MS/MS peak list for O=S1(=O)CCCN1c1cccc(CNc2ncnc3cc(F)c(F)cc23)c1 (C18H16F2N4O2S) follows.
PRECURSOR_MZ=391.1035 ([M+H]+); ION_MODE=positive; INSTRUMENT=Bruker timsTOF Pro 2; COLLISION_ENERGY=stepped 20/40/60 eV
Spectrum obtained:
m/z = 91.0546, ab = 36, ion = C7H7+
m/z = 117.0634, ab = 4
m/z = 118.0656, ab = 47, ion = C8H8N+
m/z = 128.0623, ab = 3
m/z = 129.0700, ab = 4, ion = C10H9+
m/z = 130.0665, ab = 3
m/z = 131.0734, ab = 5
m/z = 144.0810, ab = 2, ion = C10H10N+
m/z = 146.0967, ab = 3, ion = C10H12N+
m/z = 210.0593, ab = 70, ion = C10H12NO2S+
m/z = 212.0562, ab = 4
m/z = 299.1107, ab = 8, ion = C16H13F2N4+
m/z = 391.1047, ab = 100, ion = C18H17F2N4O2S+
